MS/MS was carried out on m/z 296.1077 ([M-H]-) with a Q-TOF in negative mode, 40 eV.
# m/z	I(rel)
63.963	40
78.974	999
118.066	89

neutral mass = 297.1147
candidate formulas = C13H19N3O3S (+0.9 ppm), C11H21FNO5P (+2.8 ppm), C8H20ClN7OS (+3.8 ppm), C11H16FN7S (-7.5 ppm); 33 CHNOPSFCl formulas within 10 ppm
formula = C13H19N3O3S
fragments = 118.066 C8H8N-, 78.974 HNO2S-, 63.963 O2S-
rdbe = 6
smiles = NS(=O)(=O)Cc1ccc(CNC(=O)N2CCCC2)cc1
name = N-{[4-(sulfamoylmethyl)phenyl]methyl}pyrrolidine-1-carboxamide
